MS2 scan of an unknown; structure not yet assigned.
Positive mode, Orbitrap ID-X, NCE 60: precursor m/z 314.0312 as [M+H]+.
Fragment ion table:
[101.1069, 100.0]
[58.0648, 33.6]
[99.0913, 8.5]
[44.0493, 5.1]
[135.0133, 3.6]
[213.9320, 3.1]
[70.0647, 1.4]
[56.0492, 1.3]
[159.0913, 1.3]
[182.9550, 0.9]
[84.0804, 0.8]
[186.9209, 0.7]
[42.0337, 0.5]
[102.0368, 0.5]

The [M+H]+ assignment implies a neutral mass of 314.0312 - 1.0073 = 313.0239 Da.
The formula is C12H16BrN3S (-2.9 ppm, RDBE 6).
The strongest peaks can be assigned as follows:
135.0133 C7H5NS+, loss of C5H12BrN2
101.1069 C5H13N2+, loss of C7H4BrNS
99.0913 C5H11N2+, loss of C7H6BrNS
58.0648 C3H8N+, loss of C9H9BrN2S
44.0493 C2H6N+, loss of C10H11BrN2S
Putative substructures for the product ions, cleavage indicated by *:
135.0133 *C(=S)Nc1ccc(*)cc1
101.1069 *N1CCN(C)CC1
99.0913 *N1CCN(C)CC1
Conclusion: N-(4-bromophenyl)-4-methylpiperazine-1-carbothioamide, C12H16BrN3S, CN1CCN(C(=S)Nc2ccc(Br)cc2)CC1.
